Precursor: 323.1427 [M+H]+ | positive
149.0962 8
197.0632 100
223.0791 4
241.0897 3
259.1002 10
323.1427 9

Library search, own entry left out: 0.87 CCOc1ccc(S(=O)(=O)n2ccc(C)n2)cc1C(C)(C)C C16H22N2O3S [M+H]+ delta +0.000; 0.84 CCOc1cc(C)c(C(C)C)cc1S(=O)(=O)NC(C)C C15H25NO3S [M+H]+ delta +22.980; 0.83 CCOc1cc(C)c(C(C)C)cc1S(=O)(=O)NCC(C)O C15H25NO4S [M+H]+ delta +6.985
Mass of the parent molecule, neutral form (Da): 322.1351
Candidate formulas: C16H22N2O3S (+1.0 ppm), C14H24FO5P (+2.7 ppm), C15H27ClO3S (-4.7 ppm); 23 CHNOPSFCl formulas within 5 ppm
Formula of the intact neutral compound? C16H22N2O3S
Which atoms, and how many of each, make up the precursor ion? C16H23N2O3S+
Fragment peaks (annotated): 223.0791 C12H15O2S+; 197.0632 C10H13O2S+; 149.0962 C10H13O+
Inferred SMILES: CCOc1ccc(C(C)(C)C)cc1S(=O)(=O)n1ccc(C)n1
Title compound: 1-(5-tert-butyl-2-ethoxyphenyl)sulfonyl-3-methylpyrazole
Which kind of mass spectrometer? Orbitrap ID-X
Collision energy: NCE 20%
